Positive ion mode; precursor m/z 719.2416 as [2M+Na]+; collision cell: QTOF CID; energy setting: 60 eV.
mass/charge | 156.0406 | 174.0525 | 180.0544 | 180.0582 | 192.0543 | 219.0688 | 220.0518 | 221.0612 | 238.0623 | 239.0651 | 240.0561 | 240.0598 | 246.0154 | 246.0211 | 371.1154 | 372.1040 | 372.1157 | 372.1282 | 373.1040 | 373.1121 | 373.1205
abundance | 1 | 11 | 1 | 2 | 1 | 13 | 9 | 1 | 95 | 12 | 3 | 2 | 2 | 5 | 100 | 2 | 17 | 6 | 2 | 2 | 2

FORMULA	C16H20N4O3S
PRECURSOR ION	C32H40N8NaO6S2+
RDBE	9
SMILES	COc1ccc(C(=O)NC(=O)CSc2n[nH]c(C(C)(C)C)n2)cc1
